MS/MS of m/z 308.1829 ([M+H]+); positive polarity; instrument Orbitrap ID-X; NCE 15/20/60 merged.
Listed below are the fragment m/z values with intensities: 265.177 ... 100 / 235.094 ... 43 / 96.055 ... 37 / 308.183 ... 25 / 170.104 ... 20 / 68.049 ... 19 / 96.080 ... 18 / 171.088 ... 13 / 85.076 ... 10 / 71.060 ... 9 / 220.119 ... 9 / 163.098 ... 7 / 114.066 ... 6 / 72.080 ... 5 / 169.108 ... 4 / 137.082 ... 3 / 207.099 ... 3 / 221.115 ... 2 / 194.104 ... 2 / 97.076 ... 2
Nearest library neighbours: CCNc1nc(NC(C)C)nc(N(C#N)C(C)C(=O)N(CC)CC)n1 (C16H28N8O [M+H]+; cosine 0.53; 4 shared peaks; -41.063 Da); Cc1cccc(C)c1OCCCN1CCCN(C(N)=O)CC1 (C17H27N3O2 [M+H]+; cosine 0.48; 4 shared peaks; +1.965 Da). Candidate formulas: C13H21N7O2 (-0.2 ppm), C15H24F3NO2 (-0.9 ppm), C13H29N3OS2 (+1.4 ppm), C10H22FN7O3 (-3.9 ppm); 8 CHNOPSFCl formulas within 5 ppm. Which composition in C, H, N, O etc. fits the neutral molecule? C13H21N7O2. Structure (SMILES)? CCN(CC)C(=O)CN(C#N)c1nc(OC)nc(N(C)C)n1.
